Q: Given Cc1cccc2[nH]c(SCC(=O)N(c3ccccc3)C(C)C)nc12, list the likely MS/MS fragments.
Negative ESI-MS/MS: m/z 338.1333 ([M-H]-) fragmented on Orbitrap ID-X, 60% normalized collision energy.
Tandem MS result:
57.9749 20
92.0497 41
118.0653 189
131.0604 199
134.0965 61
141.0446 29
162.0245 167
175.0322 999
203.0269 51
